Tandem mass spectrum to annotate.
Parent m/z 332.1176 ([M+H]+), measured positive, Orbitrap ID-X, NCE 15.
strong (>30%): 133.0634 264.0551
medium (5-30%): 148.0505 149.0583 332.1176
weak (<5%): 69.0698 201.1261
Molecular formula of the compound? C15H17N5O2S. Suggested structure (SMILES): O=S(=O)(Nc1cccc2cn[nH]c12)c1ccnn1CC1CCC1.
